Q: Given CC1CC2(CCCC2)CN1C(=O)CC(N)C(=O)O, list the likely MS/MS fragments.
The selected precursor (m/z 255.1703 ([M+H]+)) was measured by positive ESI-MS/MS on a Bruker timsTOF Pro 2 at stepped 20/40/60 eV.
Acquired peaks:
MZ	I	assignment
166.123	100	C10H16NO+
255.171	88	C13H23N2O3+
209.166	62	C12H21N2O+
81.071	41	C6H9+
140.144	19	C9H18N+
123.117	17	C9H15+
238.145	15	C13H20NO3+
79.055	10	C6H7+
109.102	8	C8H13+
74.025	7	C2H4NO2+
138.128	6	C9H16N+
67.055	5	C5H7+
Ion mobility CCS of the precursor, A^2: 160.6
